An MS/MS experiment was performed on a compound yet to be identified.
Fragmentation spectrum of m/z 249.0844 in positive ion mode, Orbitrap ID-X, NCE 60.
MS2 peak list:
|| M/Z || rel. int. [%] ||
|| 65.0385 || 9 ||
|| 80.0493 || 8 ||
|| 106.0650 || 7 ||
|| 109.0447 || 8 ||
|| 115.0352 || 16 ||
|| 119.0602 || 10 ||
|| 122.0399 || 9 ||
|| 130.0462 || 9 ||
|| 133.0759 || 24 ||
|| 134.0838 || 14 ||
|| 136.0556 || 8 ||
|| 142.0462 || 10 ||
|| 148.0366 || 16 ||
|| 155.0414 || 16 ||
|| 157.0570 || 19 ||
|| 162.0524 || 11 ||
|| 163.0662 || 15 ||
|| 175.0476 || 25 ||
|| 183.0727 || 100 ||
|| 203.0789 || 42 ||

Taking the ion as [M+H]+, the neutral mass is 249.0844 - 1.0073 = 248.0771 Da.
Against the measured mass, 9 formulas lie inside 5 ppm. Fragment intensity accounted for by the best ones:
C10H11F3N2O2 -0.6 ppm, 96%
C5H12ClF3N6 +2.9 ppm, 67%
C13H10F2N2O +4.0 ppm, 75%
C13H10F2N2O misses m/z 203.0789; C10H11F3N2O2 gets it as C9H10F3N2+.
Most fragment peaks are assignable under C10H11F3N2O2, so it is kept (-0.6 ppm, RDBE 5).
Reading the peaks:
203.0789 C9H10F3N2+, loss of formic acid (or H2O + CO) (CH2O2)
183.0727 C9H9F2N2+, loss of CH3FO2
175.0476 C7H6F3N2+, loss of C3H6O2
163.0662 C9H8FN2+, loss of CH4F2O2
157.0570 C7H7F2N2+, loss of C3H5FO2
155.0414 C7H5F2N2+, loss of C3H7FO2
134.0838 C8H10N2+, loss of C2H2F3O2
133.0759 C8H9N2+, loss of C2H3F3O2
119.0602 C7H7N2+, loss of C3H5F3O2
Substructures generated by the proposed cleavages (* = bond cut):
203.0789 *C(C)n1nc(C(F)(F)F)c2c1CCC2
175.0476 *n1nc(C(F)(F)F)c2c1CCC2
134.0838 *c1nn(C(*)C)c2c1CCC2
133.0759 *c1nn(C(*)C)c2c1CCC2
Everything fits CC(C(=O)O)n1nc(C(F)(F)F)c2c1CCC2, a C10H11F3N2O2 molecule.
